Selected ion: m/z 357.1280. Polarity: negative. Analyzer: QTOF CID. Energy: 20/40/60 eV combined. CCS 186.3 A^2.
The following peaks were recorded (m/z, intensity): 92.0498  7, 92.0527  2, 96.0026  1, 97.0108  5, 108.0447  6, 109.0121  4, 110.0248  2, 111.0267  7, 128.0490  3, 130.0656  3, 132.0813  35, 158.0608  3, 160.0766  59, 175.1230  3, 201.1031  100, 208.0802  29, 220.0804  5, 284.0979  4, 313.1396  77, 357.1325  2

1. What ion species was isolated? [M-H]-
2. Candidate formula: C19H22N2O3S
3. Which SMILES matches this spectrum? CCN(Cc1cc(C(=O)O)sc1C)C1CCN(c2ccccc2)C1=O
